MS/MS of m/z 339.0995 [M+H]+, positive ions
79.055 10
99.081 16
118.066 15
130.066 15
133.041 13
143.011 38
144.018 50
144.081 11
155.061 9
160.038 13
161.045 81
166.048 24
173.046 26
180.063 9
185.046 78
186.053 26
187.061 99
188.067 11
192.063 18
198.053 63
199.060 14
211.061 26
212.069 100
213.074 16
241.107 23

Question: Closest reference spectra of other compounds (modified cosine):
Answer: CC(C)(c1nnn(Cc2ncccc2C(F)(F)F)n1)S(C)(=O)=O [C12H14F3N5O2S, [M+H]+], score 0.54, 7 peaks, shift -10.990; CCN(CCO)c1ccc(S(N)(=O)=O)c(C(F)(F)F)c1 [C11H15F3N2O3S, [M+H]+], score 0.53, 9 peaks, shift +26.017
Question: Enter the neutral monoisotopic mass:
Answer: 338.0912
Question: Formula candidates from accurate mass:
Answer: C18H23ClS2 (-2.2 ppm), C13H17F3N2O3S (+3.0 ppm), C17H20Cl2N2O (-9.0 ppm), C12H16F6O4 (-9.0 ppm), C20H15FO4 (-9.5 ppm); 96 CHNOPSFCl formulas within 10 ppm
Question: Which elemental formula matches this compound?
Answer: C13H17F3N2O3S
Question: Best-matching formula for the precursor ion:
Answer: C13H18F3N2O3S+
Question: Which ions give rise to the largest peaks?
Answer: 212.069 C11H9F3N+; 198.053 C10H7F3N+; 144.018 C7H3F3+; 143.011 C7H2F3+; 99.081 C6H11O+; 79.055 C6H7+
Question: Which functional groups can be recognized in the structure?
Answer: aniline nitrogen; sulfonamide; benzene ring; trifluoromethyl
Question: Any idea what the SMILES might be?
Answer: c1(NC(C)C2CCCO2)ccc(S(N)(=O)=O)c(C(F)(F)F)c1
Question: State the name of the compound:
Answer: 4-{[1-(oxolan-2-yl)ethyl]amino}-2-(trifluoromethyl)benzene-1-sulfonamide
Question: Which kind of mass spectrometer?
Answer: Bruker timsTOF Pro 2
Question: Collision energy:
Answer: 60 eV
Question: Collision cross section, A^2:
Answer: 175.6
